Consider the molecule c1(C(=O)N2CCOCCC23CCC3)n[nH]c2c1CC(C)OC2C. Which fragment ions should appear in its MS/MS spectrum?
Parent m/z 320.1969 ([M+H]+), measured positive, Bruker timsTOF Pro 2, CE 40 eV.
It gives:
179.082 | 100 (C9H11N2O2+); 178.098 | 32 (C9H12N3O+); 222.124 | 32 (C11H16N3O2+); 135.056 | 27 (C7H7N2O+); 134.072 | 9 (C7H8N3+); 79.055 | 3 (C6H7+)
